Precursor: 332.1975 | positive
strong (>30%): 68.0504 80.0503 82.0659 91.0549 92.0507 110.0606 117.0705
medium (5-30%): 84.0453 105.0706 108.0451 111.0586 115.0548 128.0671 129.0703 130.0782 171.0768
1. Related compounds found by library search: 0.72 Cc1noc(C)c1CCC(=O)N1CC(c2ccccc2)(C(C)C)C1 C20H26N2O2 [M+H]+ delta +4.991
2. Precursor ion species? [M+H]+
3. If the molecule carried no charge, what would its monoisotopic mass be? 331.1896
4. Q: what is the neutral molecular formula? C18H25N3O3
5. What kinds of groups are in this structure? amide, alcohol, urea, benzene ring, pyrrolidine
6. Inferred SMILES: NC(=O)CC1CN(C(=O)NCCC2(c3ccccc3)CC2)CC1O
7. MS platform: Bruker timsTOF Pro 2
8. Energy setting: 60 eV
9. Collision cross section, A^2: 177.9
